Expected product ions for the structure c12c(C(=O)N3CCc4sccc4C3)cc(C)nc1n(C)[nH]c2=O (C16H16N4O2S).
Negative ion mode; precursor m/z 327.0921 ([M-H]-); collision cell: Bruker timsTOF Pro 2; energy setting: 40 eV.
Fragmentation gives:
327.089:2 312.069:20 294.058:18 277.053:4 162.068:17 147.044:100 118.031:4 91.041:3
